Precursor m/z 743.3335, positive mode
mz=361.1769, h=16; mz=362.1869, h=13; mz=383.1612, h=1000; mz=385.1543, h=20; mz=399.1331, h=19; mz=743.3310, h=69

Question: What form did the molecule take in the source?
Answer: [2M+Na]+
Question: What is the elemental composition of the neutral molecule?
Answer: C16H28N2O5S
Question: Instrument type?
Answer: Bruker timsTOF Pro 2
Question: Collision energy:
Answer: 20 eV
Question: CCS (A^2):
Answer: 262.6
